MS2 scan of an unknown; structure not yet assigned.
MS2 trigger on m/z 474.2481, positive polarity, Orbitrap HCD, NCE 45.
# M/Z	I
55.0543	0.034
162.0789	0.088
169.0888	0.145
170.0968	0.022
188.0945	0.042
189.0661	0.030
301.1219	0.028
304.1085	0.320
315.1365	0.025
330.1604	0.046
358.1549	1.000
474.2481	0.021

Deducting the [M+H]+ adduct from the precursor gives 474.2481 - 1.0073 = 473.2408 Da.
Candidate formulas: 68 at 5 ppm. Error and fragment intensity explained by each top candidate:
C20H36FN7OS2 +0.3 ppm, 94%
C25H30F3N5O +1.2 ppm, 94%
C22H32ClN9O -2.1 ppm, 96%
C24H35ClF3N3O -2.6 ppm, 94%
C27H31N5O3 -3.9 ppm, 100%
Most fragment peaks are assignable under C27H31N5O3, so it is kept (-3.9 ppm, RDBE 15).
Reading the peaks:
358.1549 C22H20N3O2+, loss of C5H12N2O
330.1604 C21H20N3O+, loss of C6H12N2O2
304.1085 C18H14N3O2+, loss of C9H18N2O
169.0888 C12H11N+, loss of C15H21N4O3
162.0789 C9H10N2O+, loss of C18H22N3O2
Fragment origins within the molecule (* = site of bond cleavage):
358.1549 *C(=O)c1cc(OC)c2c(c1)nc(-c1cc3ccccc3n1CC1CC1)n2C
330.1604 *c1cc(OC)c2c(c1)nc(-c1cc3ccccc3n1CC1CC1)n2C
304.1085 *C(=O)c1cc(OC)c2c(c1)nc(-c1cc3ccccc3n1*)n2C
169.0888 *c1cc2ccccc2n1CC1CC1
Hence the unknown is COc1cc(C(=O)N2CCC(O)C(N)C2)cc2nc(-c3cc4ccccc4n3CC3CC3)n(C)c12, corresponding to C27H31N5O3.
Record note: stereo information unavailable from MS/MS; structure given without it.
